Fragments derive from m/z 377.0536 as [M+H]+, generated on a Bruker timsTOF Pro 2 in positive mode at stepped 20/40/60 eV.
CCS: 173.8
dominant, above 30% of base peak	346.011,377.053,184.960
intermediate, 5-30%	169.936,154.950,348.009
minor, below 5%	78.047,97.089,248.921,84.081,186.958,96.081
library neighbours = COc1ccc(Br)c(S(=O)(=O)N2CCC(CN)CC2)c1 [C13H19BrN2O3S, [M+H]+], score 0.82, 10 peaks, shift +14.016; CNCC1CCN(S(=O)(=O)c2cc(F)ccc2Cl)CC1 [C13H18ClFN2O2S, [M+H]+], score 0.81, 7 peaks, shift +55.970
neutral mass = 376.0456
formula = C14H21BrN2O3S
fragments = 346.011 C13H17BrNO3S+; 184.960 C7H6BrO+; 169.936 C6H3BrO+; 154.950 C6H4Br+; 78.047 C6H6+
neutral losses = CH5N (methylamine) to 346.011
smiles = CNCC1CCN(S(=O)(=O)c2cc(OC)ccc2Br)CC1
name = {[1-(2-bromo-5-methoxybenzenesulfonyl)piperidin-4-yl]methyl}(methyl)amine
